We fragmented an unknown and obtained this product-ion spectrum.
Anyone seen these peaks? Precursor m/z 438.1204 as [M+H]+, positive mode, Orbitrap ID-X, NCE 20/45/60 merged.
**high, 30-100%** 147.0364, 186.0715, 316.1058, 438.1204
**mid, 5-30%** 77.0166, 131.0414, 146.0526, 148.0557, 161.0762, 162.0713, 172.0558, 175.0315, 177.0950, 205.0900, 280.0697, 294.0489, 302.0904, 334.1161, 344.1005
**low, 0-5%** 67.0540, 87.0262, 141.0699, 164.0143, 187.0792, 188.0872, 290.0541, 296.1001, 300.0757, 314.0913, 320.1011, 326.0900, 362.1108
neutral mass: 437.1133
precursor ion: C19H19F3N5O2S+
fragments: 344.1005 C18H13F3N3O+, 316.1058 C17H13F3N3+, 280.0697 C13H9F3N3O+, 186.0715 C12H9FN+, 172.0558 C11H7FN+, 162.0713 C10H9FN+, 146.0526 C5H6F2N3+, 77.0166 CH5N2S+
formula: C19H18F3N5O2S
rdbe: 12
name: Elenbecestat
smiles: CC1OCC2(c3cc(NC(=O)c4cnc(C(F)F)cn4)ccc3F)N=C(N)SCC12
